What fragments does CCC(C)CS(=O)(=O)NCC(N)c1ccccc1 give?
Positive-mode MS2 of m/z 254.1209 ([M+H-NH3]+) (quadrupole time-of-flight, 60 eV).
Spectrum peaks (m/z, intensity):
77.039 100 C6H5+
79.052 3
81.057 3
91.054 26 C7H7+
103.055 90 C8H7+
118.063 5
119.073 4 C8H9N+
120.081 11 C8H10N+
CCS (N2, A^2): 156.7
